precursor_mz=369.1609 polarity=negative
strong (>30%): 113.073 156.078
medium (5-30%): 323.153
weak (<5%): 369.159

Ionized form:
[M+HCOO]-
Exact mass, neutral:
324.1620
Formula:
C15H24N4O2S
Fragmentation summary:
323.153 C15H23N4O2S-; 156.078 C6H10N3O2-; 113.073 C5H9N2O-
Q: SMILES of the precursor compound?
CC(C)(C)c1csc(CCNC(=O)NCC(=O)NC2CC2)n1
Proposed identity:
2-({[2-(4-tert-butyl-1,3-thiazol-2-yl)ethyl]carbamoyl}amino)-N-cyclopropylacetamide
MS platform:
Bruker timsTOF Pro 2
CE:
20 eV
Collision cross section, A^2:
195.2
